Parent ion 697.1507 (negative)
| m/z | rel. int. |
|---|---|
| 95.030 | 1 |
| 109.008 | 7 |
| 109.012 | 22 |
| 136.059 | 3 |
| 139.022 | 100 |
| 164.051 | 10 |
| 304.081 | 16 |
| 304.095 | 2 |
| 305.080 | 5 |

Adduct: [2M-H]-
Neutral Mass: 349.0784
Formula: C17H16FNO4S
Fragments: 304.081 C16H15FNO2S-, 139.022 C7H7OS-, 109.012 C6H5S-
Rdbe: 10
Smiles: CC(NC(=O)c1cc2c(s1)CCOC2)(C(=O)O)c1ccc(F)cc1
Instrument: Bruker timsTOF Pro 2
Collision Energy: 60 eV
Ccs: 256.9
